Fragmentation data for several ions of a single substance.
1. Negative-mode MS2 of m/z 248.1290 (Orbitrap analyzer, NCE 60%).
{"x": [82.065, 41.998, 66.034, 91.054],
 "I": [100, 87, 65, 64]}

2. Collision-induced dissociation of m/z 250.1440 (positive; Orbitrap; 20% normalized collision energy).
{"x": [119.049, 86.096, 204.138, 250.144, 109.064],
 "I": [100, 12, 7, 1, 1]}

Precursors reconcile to 249.1363 from 248.1290 as [M-H]-, 249.1367 from 250.1440 as [M+H]+.
Q: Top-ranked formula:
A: C14H19NO3
Q: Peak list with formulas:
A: from the [M-H]- precursor, 41.998 CNO-
Q: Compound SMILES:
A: Cc1cccc(C(=O)NC(CC(C)C)C(=O)O)c1
